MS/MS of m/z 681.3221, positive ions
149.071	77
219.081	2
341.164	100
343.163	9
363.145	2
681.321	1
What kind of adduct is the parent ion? [2M+H]+. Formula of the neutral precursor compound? C15H24N4O3S. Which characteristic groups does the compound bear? amide; sulfonamide; piperidine; pyrazole. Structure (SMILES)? c1(C(=O)N2CCC(CNS(C)(=O)=O)CC2)cnn2c1CCCC2. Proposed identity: N-[(1-{4H,5H,6H,7H-pyrazolo[1,5-a]pyridine-3-carbonyl}piperidin-4-yl)methyl]methanesulfonamide. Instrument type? Bruker timsTOF Pro 2. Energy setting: stepped 20/40/60 eV. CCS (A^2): 245.0.
